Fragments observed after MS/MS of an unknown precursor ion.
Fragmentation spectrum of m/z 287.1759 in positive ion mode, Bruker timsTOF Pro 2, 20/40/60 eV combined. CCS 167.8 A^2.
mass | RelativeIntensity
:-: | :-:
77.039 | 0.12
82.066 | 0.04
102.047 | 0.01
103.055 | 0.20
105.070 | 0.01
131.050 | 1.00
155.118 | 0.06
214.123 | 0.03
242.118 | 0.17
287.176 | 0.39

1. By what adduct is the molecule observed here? [M+H]+
2. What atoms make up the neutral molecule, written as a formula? C17H22N2O2
3. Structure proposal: CN(C)C(=O)C1CCN(Cc2coc3ccccc23)CC1
